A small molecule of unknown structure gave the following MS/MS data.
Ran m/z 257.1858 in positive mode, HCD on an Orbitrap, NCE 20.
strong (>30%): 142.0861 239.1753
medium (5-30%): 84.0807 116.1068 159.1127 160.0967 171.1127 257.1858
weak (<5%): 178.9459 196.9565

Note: [M+H]+ assumed; M = 257.1858 - 1.0073 = 256.1785 Da.
Which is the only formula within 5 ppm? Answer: C13H24N2O3 (-0.7 ppm, RDBE 3).
Interpreting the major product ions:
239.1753 C13H23N2O2+, loss of water (H2O)
171.1127 C8H15N2O2+, loss of C5H10O
159.1127 C7H15N2O2+, loss of C6H10O
142.0861 C7H12NO2+, loss of C6H13NO
116.1068 C6H14NO+, loss of C7H11NO2
84.0807 C5H10N+, loss of C8H15NO3; tetrahydropyridinium (piperidine type)
Substructures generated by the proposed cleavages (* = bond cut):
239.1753 *C1(CCNC(=O)N2CCCC(OC)C2)CCC1
171.1127 *CNC(=O)N1CCCC(OC)C1
159.1127 *NC(=O)N1CCCC(OC)C1
84.0807 *C1CCCN(*)C1
ID: COC1CCCN(C(=O)NCCC2(O)CCC2)C1  FORMULA: C13H24N2O3
